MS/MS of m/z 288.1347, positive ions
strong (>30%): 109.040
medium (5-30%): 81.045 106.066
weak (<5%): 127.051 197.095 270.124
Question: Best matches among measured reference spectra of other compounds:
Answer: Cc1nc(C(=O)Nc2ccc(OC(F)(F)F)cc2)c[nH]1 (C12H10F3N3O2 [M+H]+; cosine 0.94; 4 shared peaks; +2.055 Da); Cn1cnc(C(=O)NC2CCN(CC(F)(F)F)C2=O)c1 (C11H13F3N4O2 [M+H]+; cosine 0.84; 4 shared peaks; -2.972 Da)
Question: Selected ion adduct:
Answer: [M+H]+
Question: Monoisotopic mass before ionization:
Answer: 287.1270
Question: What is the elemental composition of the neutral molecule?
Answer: C15H17N3O3
Question: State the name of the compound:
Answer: 2-methyl-3-[4-(2-methyl-1H-imidazole-4-amido)phenyl]propanoic acid
Question: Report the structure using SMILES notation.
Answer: Cc1nc(C(=O)Nc2ccc(CC(C)C(=O)O)cc2)c[nH]1
Question: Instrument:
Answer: Bruker timsTOF Pro 2
Question: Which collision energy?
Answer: 40 eV
Question: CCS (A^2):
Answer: 165.3
